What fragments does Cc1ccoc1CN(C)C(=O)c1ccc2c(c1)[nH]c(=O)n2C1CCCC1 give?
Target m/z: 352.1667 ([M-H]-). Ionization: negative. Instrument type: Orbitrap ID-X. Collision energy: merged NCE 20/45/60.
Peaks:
Masse 132.032 Int. 15 <C7H4N2O->, Masse 133.040 Int. 5 <C7H5N2O->, Masse 160.051 Int. 4 <C8H6N3O->, Masse 188.046 Int. 51 <C9H6N3O2->, Masse 189.055 Int. 4, Masse 190.061 Int. 4 <C9H8N3O2->, Masse 200.095 Int. 11 <C12H12N2O->, Masse 201.103 Int. 6 <C12H13N2O->, Masse 256.109 Int. 13 <C14H14N3O2->, Masse 258.124 Int. 4 <C14H16N3O2->, Masse 284.104 Int. 46 <C15H14N3O3->, Masse 352.167 Int. 100 <C20H22N3O3->
